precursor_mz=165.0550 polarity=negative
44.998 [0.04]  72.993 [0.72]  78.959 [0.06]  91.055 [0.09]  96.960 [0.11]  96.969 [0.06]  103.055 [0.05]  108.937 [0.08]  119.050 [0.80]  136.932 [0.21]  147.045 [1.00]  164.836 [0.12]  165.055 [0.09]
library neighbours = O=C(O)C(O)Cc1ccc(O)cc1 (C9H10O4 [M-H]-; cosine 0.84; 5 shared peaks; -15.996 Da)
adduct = [M-H]-
neutral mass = 166.0630
formula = C9H10O3
fragments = 147.045 C9H7O2-, 119.050 C8H7O-, 72.993 C2HO3-
instrument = Orbitrap ID-X
collision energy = 30% (normalized)
